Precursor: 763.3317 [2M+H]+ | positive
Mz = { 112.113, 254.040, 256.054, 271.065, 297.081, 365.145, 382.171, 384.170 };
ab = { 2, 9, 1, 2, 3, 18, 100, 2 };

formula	C20H23N5OS
groups	amide, primary amine, benzene ring, piperidine, pyrazole, thiazole
smiles	CC(N)C1CCCN(C(=O)c2csc(-c3cnn(-c4ccccc4)c3)n2)C1
name	1-{1-[2-(1-phenyl-1H-pyrazol-4-yl)-1,3-thiazole-4-carbonyl]piperidin-3-yl}ethan-1-amine
instrument	Bruker timsTOF Pro 2
collision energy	20/40/60 eV combined
ccs	268.7
